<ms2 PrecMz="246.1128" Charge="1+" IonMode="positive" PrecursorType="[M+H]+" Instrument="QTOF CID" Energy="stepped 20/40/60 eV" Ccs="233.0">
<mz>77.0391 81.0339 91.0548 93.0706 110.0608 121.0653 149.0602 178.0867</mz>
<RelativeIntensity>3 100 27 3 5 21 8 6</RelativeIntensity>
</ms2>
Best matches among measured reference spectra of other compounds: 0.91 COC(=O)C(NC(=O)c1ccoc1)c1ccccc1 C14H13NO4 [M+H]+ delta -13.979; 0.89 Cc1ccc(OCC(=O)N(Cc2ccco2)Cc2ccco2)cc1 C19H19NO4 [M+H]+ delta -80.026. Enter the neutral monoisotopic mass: 245.1052. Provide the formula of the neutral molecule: C14H15NO3. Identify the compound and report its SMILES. Cc1cccc(OCC(=O)NCc2ccco2)c1.
